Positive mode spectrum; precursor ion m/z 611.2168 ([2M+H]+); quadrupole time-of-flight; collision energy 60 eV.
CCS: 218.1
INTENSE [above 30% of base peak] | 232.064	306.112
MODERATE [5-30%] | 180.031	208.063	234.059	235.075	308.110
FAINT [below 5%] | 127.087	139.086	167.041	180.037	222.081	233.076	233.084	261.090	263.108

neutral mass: 305.1043
fragments: 306.112 C14H17ClN5O+; 261.090 C13H14ClN4+; 232.064 C12H11ClN3+; 208.063 C10H11ClN3+; 180.031 C8H7ClN3+; 139.086 C7H11N2O+; 127.087 C6H11N2O+
formula: C14H16ClN5O
groups: aniline nitrogen, nitrile, urea, pyridine, piperidine, aryl chloride
smiles: Cc1c(Cl)cnc(N2CCC3C(C2)NC(=O)N3C)c1C#N
